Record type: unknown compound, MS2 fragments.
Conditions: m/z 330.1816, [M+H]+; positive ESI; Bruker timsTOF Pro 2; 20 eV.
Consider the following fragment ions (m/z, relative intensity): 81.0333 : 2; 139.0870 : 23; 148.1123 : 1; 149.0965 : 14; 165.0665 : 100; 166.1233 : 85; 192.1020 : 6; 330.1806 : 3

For [M+H]+ the neutral molecule weighs 330.1816 - 1.0073 = 329.1743.
Considering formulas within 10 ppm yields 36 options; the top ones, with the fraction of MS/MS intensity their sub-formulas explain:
C11H23N9OS -0.9 ppm, 100%
C18H23N3O3 +1.2 ppm, 100%
C15H24FN3O4 -2.3 ppm, 100%
Fragment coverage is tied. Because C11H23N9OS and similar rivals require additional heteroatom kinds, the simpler C18H23N3O3 is chosen (+1.2 ppm; RDBE 9).
Annotated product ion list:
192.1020 C11H14NO2+, loss of C7H10N2O
166.1233 C10H16NO+, loss of C8H8N2O2
165.0665 C8H9N2O2+, loss of C10H15NO
149.0965 C10H13O+, loss of C8H11N3O2
139.0870 C7H11N2O+, loss of C11H13NO2
Matched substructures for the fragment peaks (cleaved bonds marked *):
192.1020 *C(=O)N1CCC(C)CC1c1ccco1
166.1233 *N1CCC(C)CC1c1ccco1
165.0665 *C(=O)Nc1c(C)ccn(C)c1=O
149.0965 *CCC(C)CC(*)c1ccco1
All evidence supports C18H23N3O3 with the connectivity Cc1ccn(C)c(=O)c1NC(=O)N1CCC(C)CC1c1ccco1.
